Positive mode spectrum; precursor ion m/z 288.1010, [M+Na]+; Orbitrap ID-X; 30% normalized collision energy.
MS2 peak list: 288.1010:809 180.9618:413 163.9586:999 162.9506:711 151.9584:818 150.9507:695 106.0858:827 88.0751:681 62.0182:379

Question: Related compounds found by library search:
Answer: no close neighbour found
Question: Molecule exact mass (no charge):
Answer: 265.1114
Question: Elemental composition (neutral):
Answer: C14H16FNO3
Question: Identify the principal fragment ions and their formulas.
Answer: 88.0751 C4H10NO+
Question: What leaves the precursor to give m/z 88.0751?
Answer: C10H6FNaO2
Question: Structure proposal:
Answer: Cc1cc(C(=O)N2CCCC(C(=O)O)C2)ccc1F
